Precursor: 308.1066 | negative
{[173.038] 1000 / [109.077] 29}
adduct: [M-H]-
neutral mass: 309.1147
formula: C14H19N3O3S
smiles: CCc1ccc(O)c(NS(=O)(=O)c2c(C)nn(C)c2C)c1
instrument: Orbitrap ID-X
collision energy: NCE 30
